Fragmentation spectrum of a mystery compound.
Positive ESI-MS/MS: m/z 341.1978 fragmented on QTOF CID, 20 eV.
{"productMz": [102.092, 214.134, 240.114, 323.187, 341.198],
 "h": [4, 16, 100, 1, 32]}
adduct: [M+H]+
formula: C19H24N4O2
smiles: Cc1c(C2CC2)nn(-c2ccccc2)c1NC(=O)NCC1(CO)CC1
